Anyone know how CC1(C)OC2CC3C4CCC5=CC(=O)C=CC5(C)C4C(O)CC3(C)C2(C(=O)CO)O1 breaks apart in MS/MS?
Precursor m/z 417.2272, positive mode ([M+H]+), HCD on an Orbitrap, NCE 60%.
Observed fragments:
s [above 30% of base peak]	121.0645 [C8H9O+], 147.0802 [C10H11O+], 171.0803 [C12H11O+], 173.0960 [C12H13O+], 211.1116 [C15H15O+]
m [5-30%]	81.0696 [C6H9+], 91.0540 [C7H7+], 105.0696 [C8H9+], 119.0853 [C9H11+], 135.0802 [C9H11O+], 145.0646 [C10H9O+], 158.0724 [C11H10O+], 159.0802 [C11H11O+], 197.0959 [C14H13O+], 210.1038 [C15H14O+], 225.1272 [C16H17O+]
